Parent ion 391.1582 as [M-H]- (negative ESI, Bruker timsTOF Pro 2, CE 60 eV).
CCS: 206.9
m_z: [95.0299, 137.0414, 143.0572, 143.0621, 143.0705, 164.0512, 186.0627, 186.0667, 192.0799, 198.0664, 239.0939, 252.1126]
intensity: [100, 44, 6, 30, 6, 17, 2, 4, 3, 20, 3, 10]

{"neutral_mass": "392.1649", "formula": "C22H21FN4O2", "groups": "amide, benzene ring, piperidine, imidazole, aryl fluoride", "smiles": "c1(F)ccc(C(=O)NC2CCN(C(=O)c3ccc(-n4ccnc4)cc3)CC2)cc1"}
